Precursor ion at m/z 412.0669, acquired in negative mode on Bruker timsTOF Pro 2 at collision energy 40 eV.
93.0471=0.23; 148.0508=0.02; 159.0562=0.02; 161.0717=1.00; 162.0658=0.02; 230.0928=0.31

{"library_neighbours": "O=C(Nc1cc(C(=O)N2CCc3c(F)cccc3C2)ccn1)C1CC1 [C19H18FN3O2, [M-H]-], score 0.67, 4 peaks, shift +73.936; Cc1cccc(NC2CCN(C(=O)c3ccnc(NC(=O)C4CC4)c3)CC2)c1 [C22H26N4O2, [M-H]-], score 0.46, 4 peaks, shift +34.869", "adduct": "[M-H]-", "formula": "C20H20BrN3O2", "fragments": "230.0928 C12H12N3O2-, 161.0717 C9H9N2O-, 93.0471 C5H5N2-", "smiles": "O=C(NC1CC(c2ccc(Br)cc2)C1)c1ccnc(NC(=O)C2CC2)c1"}
